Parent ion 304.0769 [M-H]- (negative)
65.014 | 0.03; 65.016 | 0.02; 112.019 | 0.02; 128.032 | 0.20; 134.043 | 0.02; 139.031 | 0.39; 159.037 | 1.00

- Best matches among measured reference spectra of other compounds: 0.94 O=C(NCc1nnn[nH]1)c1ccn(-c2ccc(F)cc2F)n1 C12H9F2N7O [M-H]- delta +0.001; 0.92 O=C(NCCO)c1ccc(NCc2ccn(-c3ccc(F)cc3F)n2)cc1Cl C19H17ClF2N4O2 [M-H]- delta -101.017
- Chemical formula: C12H9F2N7O
- Canonical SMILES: O=C(NCc1nnn[nH]1)c1ccn(-c2c(F)cccc2F)n1
- Instrument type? Bruker timsTOF Pro 2
- Which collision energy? 60 eV
- Collision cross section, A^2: 178.3
